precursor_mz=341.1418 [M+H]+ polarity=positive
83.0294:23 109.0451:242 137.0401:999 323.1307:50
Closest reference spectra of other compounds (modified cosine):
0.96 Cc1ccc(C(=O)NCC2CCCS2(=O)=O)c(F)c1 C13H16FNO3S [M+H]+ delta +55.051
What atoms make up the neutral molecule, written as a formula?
C18H17FN4O2
Precursor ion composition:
C18H18FN4O2+
What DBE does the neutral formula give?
12
Structural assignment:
Cc1ccc(C(=O)Nc2cccc(OCCn3cncn3)c2)cc1F
Instrument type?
Bruker timsTOF Pro 2
CE:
40 eV
Collision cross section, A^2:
177.0
